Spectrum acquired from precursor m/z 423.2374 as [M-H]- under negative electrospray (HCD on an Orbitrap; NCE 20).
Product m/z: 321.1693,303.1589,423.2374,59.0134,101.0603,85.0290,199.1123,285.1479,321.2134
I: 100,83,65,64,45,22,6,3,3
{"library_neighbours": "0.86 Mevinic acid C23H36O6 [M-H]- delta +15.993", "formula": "C23H36O7", "smiles": "CCC(C)C(=O)OC1CC(O)C=C2C=CC(C)C(CCC(O)CC(O)CC(=O)O)C21", "name": "pravastatin"}
